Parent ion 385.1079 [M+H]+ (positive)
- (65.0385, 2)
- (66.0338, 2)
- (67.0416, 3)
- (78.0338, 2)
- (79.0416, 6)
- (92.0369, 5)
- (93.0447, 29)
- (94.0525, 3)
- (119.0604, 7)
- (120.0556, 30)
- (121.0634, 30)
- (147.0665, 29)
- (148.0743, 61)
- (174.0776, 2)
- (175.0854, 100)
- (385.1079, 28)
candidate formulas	C15H10F2N10O (-0.2 ppm), C17H16N6O3S (+0.4 ppm), C17H14ClFN8 (-2.0 ppm), C10H10F6N10 (+3.2 ppm); 85 CHNOPSFCl formulas within 5 ppm
formula	C17H16N6O3S
fragments	175.0854 C8H9N5+; 147.0665 C7H7N4+; 93.0447 C5H5N2+; 92.0369 C5H4N2+; 79.0416 C5H5N+
smiles	Cn1cnnc1-c1cncc(NS(=O)(=O)c2ccc3c(c2)CCC(=O)N3)c1
name	N-[5-(4-methyl-4H-1,2,4-triazol-3-yl)pyridin-3-yl]-2-oxo-1,2,3,4-tetrahydroquinoline-6-sulfonamide
instrument	Orbitrap ID-X, MSn scans merged into one pseudo-MS2
collision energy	merged NCE 20/40/45/60
